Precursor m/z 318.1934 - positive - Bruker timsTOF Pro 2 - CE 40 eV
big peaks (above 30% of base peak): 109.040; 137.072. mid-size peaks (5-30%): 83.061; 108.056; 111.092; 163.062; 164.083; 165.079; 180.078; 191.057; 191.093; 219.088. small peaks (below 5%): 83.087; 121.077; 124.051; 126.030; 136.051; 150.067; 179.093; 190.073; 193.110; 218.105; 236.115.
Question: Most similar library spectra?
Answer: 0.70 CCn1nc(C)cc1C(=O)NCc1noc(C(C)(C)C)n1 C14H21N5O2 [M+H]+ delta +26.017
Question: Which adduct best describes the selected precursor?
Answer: [M+H]+
Question: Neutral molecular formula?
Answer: C16H23N5O2
Question: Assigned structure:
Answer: CCn1nc(C)cc1-c1nc(CC(=O)NC2CCCCC2)no1
